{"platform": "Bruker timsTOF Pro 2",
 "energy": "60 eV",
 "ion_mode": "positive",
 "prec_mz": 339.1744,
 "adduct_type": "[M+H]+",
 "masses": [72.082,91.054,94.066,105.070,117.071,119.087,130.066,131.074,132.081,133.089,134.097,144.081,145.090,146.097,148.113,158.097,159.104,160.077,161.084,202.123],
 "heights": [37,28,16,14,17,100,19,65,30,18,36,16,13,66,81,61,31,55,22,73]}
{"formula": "C17H26N2O3S", "groups": "lactam, sulfone, tertiary amine, benzene ring", "smiles": "Cc1cc(C)c(N2CCC(N(C)CCS(C)(=O)=O)C2=O)c(C)c1", "name": "3-[(2-methanesulfonylethyl)(methyl)amino]-1-(2,4,6-trimethylphenyl)pyrrolidin-2-one"}
